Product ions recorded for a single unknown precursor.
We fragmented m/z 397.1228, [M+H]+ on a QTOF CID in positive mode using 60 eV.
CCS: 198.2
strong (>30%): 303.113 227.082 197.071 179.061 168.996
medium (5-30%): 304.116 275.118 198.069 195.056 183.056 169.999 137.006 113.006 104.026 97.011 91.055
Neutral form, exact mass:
396.1144
Single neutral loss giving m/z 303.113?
C2H6O2S
Which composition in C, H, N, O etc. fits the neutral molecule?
C21H20N2O4S
Predicted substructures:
amide, benzene ring, pyridine
Annotated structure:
c1(Oc2ccc(NC(=O)c3ccccc3S(=O)(=O)CC)cn2)ccc(C)cc1
